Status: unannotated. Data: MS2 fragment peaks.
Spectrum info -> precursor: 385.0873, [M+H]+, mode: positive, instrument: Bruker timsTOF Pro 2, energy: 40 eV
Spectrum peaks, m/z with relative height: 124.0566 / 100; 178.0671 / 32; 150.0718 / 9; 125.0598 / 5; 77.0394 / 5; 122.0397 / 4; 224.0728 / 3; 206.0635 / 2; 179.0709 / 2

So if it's [M+H]+, the molecule itself is 385.0873 - 1.0073 = 384.0800 Da.
Formula: C16H17FN2O6S, +2.3 ppm, RDBE 9 (one of 192 candidates at 10 ppm).
Subformula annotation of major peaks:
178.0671 C10H9FNO+, loss of C6H9NO5S
150.0718 C9H9FN+, loss of C7H9NO6S
124.0566 C7H7FN+, loss of C9H11NO6S
122.0397 C7H5FN+, loss of C9H13NO6S
Substructure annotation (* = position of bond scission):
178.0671 *C1CC(=O)N(c2ccccc2F)C1
124.0566 *CN(*)c1ccccc1F
122.0397 *CN(*)c1ccccc1F
The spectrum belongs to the C16H17FN2O6S compound O=C(O)C1CS(=O)(=O)CCN1C(=O)C1CC(=O)N(c2ccccc2F)C1.
